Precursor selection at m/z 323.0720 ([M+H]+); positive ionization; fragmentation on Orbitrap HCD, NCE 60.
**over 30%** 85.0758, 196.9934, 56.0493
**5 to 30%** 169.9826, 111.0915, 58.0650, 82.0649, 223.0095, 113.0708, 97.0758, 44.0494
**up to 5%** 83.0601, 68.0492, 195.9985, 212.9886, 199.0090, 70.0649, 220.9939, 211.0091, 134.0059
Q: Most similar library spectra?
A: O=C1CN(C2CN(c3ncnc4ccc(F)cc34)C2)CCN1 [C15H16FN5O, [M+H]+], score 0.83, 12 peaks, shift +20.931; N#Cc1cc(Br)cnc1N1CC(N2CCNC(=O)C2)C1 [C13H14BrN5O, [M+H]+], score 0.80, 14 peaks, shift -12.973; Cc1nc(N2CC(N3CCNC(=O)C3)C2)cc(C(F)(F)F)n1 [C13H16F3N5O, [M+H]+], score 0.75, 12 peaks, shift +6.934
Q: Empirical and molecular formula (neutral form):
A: C14H15ClN4OS
Q: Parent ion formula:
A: C14H16ClN4OS+
Q: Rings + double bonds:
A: 9
Q: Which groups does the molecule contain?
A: lactam; tertiary amine; benzene ring; piperazine; thiazole; aryl chloride
Q: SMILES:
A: O=C1CN(C2CN(c3nc4c(Cl)cccc4s3)C2)CCN1
